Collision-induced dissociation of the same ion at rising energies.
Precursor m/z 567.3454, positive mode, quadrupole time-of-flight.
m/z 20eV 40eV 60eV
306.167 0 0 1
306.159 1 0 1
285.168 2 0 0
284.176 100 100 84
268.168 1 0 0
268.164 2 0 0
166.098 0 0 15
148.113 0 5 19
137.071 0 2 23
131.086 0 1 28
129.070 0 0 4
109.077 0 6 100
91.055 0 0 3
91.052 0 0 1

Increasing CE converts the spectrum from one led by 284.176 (C17H22N3O+) to one led by 109.077 (C6H9N2+).
1. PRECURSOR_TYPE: [2M+H]+
2. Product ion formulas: 284.176 C17H22N3O+; 166.098 C8H12N3O+; 148.113 C10H14N+; 137.071 C7H9N2O+; 131.086 C10H11+; 109.077 C6H9N2+
3. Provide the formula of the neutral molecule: C17H21N3O
4. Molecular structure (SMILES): Cc1n[nH]c(C)c1CC(=O)N1CCC1Cc1ccccc1
